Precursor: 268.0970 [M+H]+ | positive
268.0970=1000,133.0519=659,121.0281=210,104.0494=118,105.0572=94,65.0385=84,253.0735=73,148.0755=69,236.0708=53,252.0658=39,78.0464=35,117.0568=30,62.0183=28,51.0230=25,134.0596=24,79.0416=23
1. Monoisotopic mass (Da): 267.0895
2. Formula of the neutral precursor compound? C16H13NO3
3. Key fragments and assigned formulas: 253.0735 C15H11NO3+; 252.0658 C15H10NO3+; 236.0708 C15H10NO2+; 105.0572 C7H7N+; 104.0494 C7H6N+; 78.0464 C6H6+
4. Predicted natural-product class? Shikimates and Phenylpropanoids; Flavonoids
5. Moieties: methoxy, aniline nitrogen, benzene ring
6. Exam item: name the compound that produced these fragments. 2-(2-amino-3-methoxyphenyl)-4H-1-benzopyran-4-one
7. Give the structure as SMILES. COc1cccc(-c2cc(=O)c3ccccc3o2)c1N
8. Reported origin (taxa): Pestalotiopsis neglecta
9. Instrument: Orbitrap ID-X, MSn scans merged into one pseudo-MS2
10. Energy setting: merged NCE 15/20/40/45/60
